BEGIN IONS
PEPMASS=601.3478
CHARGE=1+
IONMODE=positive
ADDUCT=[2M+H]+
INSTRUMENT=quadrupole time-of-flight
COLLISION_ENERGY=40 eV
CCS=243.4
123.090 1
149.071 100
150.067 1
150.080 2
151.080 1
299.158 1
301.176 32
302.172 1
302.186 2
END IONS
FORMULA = C15H20N6O
FRAGMENTS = 301.176 C15H21N6O+; 149.071 C8H9N2O+
SMILES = c1(C(=O)N2CCCCC2c2nc[nH]n2)ccc(N(C)C)nc1
NAME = N,N-dimethyl-5-[2-(1H-1,2,4-triazol-3-yl)piperidine-1-carbonyl]pyridin-2-amine
